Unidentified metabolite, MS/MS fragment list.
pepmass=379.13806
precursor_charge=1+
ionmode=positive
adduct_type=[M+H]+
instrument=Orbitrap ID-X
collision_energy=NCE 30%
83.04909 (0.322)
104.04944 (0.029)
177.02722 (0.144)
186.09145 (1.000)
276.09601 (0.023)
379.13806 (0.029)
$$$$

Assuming [M+H]+, what neutral mass results? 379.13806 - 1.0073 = 378.1308 Da.
Taking C18H17F3N4O2 from the 65 candidates at 5 ppm (+1.1 ppm error, RDBE 11).
Diagnostic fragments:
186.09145 C12H12NO+, loss of C6H6F3N3O
177.02722 C6H4F3N2O+, loss of C12H14N2O
Candidate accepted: c1ccccc1-c1nc(CCNC(=O)c2cn(C)nc2C(F)(F)F)c(C)o1, C18H17F3N4O2.
